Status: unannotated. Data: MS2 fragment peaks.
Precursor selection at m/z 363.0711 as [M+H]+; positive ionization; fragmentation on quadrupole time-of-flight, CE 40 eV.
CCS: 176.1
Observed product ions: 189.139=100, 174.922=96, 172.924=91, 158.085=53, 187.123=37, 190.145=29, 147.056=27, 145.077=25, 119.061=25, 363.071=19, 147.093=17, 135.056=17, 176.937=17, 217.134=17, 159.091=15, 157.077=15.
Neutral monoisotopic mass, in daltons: 362.0630. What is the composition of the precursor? C17H20BrN2O2+. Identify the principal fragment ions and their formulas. 189.139 C12H17N2+, 172.924 C5H2BrO2+, 158.085 C10H10N2+. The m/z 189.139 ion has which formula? C12H17N2+. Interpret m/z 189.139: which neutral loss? C5H3BrO2. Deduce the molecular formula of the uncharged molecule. C17H19BrN2O2. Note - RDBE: 9. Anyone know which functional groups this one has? amide, aniline nitrogen, benzene ring, furan, aryl bromide. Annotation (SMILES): O=C(Nc1ccccc1N1CCCCCC1)c1ccc(Br)o1.
